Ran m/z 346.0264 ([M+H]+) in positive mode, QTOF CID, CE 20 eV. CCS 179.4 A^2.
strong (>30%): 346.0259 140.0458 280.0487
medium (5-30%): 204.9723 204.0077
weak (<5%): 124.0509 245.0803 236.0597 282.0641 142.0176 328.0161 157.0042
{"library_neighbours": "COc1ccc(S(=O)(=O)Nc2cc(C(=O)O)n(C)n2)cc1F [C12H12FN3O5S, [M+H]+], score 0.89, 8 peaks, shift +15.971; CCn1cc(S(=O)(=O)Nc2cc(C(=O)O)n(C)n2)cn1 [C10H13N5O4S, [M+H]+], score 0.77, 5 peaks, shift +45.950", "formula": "C12H12ClN3O5S", "precursor_ion": "C12H13ClN3O5S+", "rdbe": "8", "groups": "carboxylic acid, methoxy, sulfonamide, benzene ring, pyrazole, aryl chloride", "smiles": "COc1ccc(S(=O)(=O)Nc2cc(C(=O)O)n(C)n2)cc1Cl", "name": "3-(3-chloro-4-methoxybenzenesulfonamido)-1-methyl-1H-pyrazole-5-carboxylic acid"}
